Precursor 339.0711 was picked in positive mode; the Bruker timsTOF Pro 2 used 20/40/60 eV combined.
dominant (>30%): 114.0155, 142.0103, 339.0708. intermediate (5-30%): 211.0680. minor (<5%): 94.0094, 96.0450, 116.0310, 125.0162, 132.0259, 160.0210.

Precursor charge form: [M+H]+. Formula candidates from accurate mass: C11H10F4N4O4 (0.0 ppm), C17H11FN4OS (+0.2 ppm), C16H13ClF2N2O2 (+1.4 ppm); 109 CHNOPSFCl formulas within 10 ppm. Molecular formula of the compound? C16H13ClF2N2O2. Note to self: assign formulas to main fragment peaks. 211.0680 C10H9F2N2O+, 142.0103 C6H2F2NO+, 114.0155 C5H2F2N+. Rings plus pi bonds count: 10. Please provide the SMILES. O=C(c1ncc(F)cc1F)N1CCC(Oc2cccc(Cl)c2)C1.
